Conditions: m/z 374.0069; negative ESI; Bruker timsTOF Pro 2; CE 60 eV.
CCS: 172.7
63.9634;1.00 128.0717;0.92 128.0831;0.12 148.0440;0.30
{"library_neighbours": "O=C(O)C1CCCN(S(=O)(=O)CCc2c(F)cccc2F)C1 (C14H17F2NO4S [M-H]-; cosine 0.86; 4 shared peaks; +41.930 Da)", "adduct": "[M-H]-", "formula": "C14H18BrNO4S", "smiles": "O=C(O)C1CCCN(S(=O)(=O)CCc2ccccc2Br)C1"}
